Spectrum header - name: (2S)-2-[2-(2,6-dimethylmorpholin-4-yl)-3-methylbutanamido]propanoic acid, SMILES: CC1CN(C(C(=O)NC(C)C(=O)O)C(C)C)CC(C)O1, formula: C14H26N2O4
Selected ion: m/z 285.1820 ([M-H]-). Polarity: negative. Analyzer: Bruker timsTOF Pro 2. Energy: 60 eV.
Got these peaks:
dominant, > 30 %: 88.040 [C3H6NO2-]
intermediate, 5–30 %: 83.050 [C5H7O-] 95.036
CCS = 177.5
